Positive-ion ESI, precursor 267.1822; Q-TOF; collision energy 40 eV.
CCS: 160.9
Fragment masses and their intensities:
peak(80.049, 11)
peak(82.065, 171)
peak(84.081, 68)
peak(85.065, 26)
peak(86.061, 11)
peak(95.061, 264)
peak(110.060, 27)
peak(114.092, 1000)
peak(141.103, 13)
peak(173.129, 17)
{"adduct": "[M+H]+", "formula": "C13H22N4O2", "smiles": "CNC(=O)C1(COC)CCCN1Cc1nc(C)c[nH]1"}
